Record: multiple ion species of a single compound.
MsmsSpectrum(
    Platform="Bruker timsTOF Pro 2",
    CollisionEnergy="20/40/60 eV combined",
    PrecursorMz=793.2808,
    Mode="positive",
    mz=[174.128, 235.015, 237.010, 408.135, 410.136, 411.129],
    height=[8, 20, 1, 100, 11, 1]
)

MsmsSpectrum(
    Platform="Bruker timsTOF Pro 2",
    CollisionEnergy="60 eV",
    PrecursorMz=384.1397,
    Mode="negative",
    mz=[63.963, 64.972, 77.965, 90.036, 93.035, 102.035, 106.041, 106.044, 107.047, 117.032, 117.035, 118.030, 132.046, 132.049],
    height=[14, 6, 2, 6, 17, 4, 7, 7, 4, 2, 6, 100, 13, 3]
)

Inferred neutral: 385.1458 from 793.2808 as [2M+Na]+; 385.1470 from 384.1397 as [M-H]-
Which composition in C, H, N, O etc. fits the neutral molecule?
C20H23N3O3S
Assign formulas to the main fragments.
from the [2M+Na]+ precursor, 408.135 C20H23N3NaO3S+; 174.128 C12H16N+
Resolved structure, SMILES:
CC(NS(=O)(=O)Cc1noc2ccccc12)c1cccc(N2CCCC2)c1
